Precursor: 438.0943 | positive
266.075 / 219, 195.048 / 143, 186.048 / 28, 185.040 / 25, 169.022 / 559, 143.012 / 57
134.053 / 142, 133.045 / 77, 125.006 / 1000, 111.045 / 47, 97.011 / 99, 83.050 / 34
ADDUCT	[M+H]+
NEUTRAL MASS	437.0864
FORMULA	C21H21ClFNO4S
SMILES	O=C(NC1CC1c1ccc(Cl)c(F)c1)C1(S(=O)(=O)c2ccccc2)CCOCC1
INSTRUMENT	Bruker timsTOF Pro 2
COLLISION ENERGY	40 eV
CCS	202.2
